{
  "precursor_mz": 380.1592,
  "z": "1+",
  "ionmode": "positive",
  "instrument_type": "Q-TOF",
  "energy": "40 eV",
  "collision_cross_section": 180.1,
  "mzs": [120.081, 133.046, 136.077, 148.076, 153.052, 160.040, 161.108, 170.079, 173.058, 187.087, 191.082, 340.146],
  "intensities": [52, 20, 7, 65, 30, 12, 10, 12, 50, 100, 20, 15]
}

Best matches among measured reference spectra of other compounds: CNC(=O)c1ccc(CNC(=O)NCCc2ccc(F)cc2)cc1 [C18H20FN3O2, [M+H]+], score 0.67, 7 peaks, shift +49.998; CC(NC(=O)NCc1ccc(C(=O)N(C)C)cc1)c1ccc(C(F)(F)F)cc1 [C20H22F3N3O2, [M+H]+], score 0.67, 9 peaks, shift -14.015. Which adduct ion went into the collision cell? [M+H]+. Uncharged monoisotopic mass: 379.1508. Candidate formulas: C15H22N7O3P (-0.7 ppm), C19H20F3N3O2 (+3.1 ppm), C17H17N9O2 (+3.7 ppm), C24H20F3N (-7.5 ppm), C11H28ClFN5O4P (-8.5 ppm); 93 CHNOPSFCl formulas within 10 ppm. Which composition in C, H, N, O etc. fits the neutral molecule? C19H20F3N3O2. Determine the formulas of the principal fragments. 340.146 C19H19FN3O2+; 191.082 C10H11N2O2+; 173.058 C9H8F3+; 160.040 C9H6NO2+; 153.052 C9H7F2+; 120.081 C8H10N+. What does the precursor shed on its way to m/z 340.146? F2H2. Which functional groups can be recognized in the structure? amide, urea, benzene ring, trifluoromethyl. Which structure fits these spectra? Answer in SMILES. CNC(=O)c1ccc(CNC(=O)NC(C)c2ccc(C(F)(F)F)cc2)cc1.
